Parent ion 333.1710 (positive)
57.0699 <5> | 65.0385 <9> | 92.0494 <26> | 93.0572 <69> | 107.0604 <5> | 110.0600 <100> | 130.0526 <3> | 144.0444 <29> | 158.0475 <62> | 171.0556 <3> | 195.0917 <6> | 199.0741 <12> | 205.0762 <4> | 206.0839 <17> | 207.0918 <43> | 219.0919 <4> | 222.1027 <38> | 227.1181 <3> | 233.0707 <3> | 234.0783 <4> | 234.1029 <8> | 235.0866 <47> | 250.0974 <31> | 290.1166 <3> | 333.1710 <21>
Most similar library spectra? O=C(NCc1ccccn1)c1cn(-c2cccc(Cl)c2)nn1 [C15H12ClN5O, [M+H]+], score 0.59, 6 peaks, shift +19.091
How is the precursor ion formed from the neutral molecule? [M+H]+
Formula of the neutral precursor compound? C20H20N4O
Identify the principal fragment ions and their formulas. 235.0866 C15H11N2O+, 222.1027 C14H12N3+, 207.0918 C14H11N2+, 206.0839 C14H10N2+, 199.0741 C11H9N3O+, 110.0600 C6H8NO+, 93.0572 C6H7N+, 92.0494 C6H6N+
Do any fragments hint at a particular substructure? 57.0699 = butyl cation
Predicted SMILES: c1cccc2cc(-c3nnc(CCCC)o3)n(Cc3ccccn3)c12
Instrument: Orbitrap ID-X
Energy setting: 45% (normalized)
